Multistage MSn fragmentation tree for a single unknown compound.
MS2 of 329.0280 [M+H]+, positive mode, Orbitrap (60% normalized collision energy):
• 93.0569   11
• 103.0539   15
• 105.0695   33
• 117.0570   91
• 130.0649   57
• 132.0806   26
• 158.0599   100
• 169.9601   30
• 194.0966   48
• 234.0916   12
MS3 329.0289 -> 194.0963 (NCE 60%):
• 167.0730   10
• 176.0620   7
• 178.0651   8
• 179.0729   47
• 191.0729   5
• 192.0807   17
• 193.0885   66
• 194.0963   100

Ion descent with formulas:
C16H14BrN2O+ -(C2H2BrNO)-> C14H12N+
FORMULA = C16H13BrN2O
SMILES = Cc1ccc(C2C=NN(c3ccc(Br)cc3)C2=O)cc1
